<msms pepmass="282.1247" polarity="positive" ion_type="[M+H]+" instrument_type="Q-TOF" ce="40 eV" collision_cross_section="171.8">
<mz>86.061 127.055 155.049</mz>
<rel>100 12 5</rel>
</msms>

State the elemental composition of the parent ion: C16H16N3O2+. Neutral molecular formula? C16H15N3O2. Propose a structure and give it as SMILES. c1ccc2c(-c3nc(C4COCCN4)no3)cccc2c1. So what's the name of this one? 3-[5-(naphthalen-1-yl)-1,2,4-oxadiazol-3-yl]morpholine.
